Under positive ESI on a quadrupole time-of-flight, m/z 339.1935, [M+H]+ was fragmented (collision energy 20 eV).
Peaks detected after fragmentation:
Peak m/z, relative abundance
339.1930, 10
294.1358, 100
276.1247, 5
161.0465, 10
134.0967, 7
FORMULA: C18H22N6O
SMILES: n1c(CC(=O)NCC(c2ccc(C)cc2)N(C)C)nc2ncccn12
